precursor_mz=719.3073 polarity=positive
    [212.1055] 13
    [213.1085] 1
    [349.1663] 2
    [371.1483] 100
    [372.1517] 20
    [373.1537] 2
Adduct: [2M+Na]+
Formula: C20H20N4O2
Fragments: 371.1483 C20H20N4NaO2+, 212.1055 C12H15NNaO+
Name: 3-[2-(2-methoxyphenyl)piperidine-1-carbonyl]-1,2,4-benzotriazine
Smiles: COc1ccccc1C1CCCCN1C(=O)c1nnc2ccccc2n1
Instrument: Bruker timsTOF Pro 2
Collision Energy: 60 eV
Ccs: 265.3
